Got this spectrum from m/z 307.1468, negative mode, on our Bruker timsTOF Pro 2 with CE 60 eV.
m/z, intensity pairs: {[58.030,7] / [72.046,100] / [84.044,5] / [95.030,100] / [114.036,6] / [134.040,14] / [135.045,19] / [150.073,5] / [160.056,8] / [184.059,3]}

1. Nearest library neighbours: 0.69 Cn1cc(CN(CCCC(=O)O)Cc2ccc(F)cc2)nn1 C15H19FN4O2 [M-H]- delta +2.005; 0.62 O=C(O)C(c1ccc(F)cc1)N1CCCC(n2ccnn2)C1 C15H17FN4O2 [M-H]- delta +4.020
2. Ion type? [M-H]-
3. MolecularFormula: C16H21FN2O3
4. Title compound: 3-(1-{1-[(4-fluorophenyl)methyl]pyrrolidin-2-yl}-N-methylformamido)propanoic acid
5. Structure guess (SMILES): CN(CCC(=O)O)C(=O)C1CCCN1Cc1ccc(F)cc1
